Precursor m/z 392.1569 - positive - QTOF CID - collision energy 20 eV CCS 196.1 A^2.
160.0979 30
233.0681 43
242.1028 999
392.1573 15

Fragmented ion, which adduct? [M+H]+
Best-fit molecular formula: C17H21N5O6
Resolved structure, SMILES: COC(=O)C1CC(O)CN(C(=O)CCC(=O)Nc2ccc3[nH]c(=O)[nH]c3n2)C1
